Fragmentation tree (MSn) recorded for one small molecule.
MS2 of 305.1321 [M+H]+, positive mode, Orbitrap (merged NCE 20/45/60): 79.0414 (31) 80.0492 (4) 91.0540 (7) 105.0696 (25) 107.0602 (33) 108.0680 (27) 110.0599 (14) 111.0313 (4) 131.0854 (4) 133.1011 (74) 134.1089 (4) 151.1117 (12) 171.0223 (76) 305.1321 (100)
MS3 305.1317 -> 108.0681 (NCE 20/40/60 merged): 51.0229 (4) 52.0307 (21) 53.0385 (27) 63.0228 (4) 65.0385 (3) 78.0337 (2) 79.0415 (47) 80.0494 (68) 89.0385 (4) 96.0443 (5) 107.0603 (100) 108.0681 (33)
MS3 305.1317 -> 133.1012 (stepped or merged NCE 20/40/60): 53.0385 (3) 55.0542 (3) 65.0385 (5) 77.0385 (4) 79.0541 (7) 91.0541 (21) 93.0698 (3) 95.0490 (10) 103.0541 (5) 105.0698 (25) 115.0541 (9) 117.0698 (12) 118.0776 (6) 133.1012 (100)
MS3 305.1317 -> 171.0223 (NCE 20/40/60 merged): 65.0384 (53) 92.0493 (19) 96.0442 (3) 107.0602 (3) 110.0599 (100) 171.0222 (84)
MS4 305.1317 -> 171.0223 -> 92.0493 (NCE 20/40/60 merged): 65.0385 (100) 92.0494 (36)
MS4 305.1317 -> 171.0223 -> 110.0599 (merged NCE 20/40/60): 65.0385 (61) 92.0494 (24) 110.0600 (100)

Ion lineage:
C16H21N2O2S+ -(C10H13O2S)-> C6H8N2+
C16H21N2O2S+ -(C6H8N2O2S)-> C10H13+
C16H21N2O2S+ -(C10H14)-> C6H7N2O2S+ -(HNO2S)-> C6H6N+
{"formula": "C16H20N2O2S", "smiles": "Cc1cc(C)c(C)c(S(=O)(=O)NCc2ccccn2)c1C"}
